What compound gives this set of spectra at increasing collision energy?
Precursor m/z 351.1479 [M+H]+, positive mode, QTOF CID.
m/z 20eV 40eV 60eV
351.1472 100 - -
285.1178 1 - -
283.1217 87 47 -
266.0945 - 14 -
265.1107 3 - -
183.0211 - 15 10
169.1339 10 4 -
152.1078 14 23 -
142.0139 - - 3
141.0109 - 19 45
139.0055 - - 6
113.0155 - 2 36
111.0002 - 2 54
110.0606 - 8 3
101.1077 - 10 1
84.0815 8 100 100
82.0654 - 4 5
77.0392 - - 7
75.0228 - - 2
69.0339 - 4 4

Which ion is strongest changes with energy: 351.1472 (C18H24ClN2O3+) at the low end, 84.0815 (C5H10N+) at the high end.
FORMULA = C18H23ClN2O3
SMILES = O=C(CCOc1ccc(Cl)cc1)NC1CCN(C(=O)C2CC2)CC1
